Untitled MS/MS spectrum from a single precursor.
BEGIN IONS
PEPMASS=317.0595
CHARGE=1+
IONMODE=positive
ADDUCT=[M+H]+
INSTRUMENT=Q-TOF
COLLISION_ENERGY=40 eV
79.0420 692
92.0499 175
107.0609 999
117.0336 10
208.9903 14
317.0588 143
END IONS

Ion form [M+H]+; neutral M computed as 317.0595 - 1.0073 = 316.0522.
10 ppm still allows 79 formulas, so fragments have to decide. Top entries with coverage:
C15H12N2O4S +1.4 ppm, 100%
C18H9ClN4 +2.1 ppm, 100%
C16H8N6S -2.8 ppm, 100%
Both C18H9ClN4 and C15H12N2O4S rationalize the MS/MS pattern to the same extent, and the correct formula is C15H12N2O4S (+1.4 ppm, RDBE 11).
Can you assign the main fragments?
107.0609 C6H7N2+, loss of C9H6O4S
92.0499 C6H6N+, loss of C9H7NO4S
79.0420 C5H5N+, loss of C10H8NO4S
Final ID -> c1(CNS(=O)(=O)c2ccc3oc(=O)ccc3c2)cccnc1 | C15H12N2O4S
